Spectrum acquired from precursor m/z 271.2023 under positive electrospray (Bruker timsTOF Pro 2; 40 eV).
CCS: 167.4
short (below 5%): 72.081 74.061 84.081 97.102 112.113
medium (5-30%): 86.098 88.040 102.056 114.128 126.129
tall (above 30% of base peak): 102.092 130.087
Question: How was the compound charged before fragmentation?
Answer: [M+H]+
Question: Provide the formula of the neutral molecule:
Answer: C14H26N2O3
Question: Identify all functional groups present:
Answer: carboxylic acid; amide; tertiary amine; piperidine
Question: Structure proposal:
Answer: CCCN(CC(=O)O)CC(=O)N1CC(C)CC(C)C1
Question: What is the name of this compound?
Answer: 2-{[2-(3,5-dimethylpiperidin-1-yl)-2-oxoethyl](propyl)amino}acetic acid
